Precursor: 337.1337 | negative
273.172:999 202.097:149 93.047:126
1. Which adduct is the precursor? [M-H]-
2. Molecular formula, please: C15H22N4O3S
3. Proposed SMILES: NS(=O)(=O)c1cc(C(=O)N2CCCC(N3CCCC3)C2)ccn1
4. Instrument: Bruker timsTOF Pro 2
5. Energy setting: 40 eV
6. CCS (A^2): 179.6
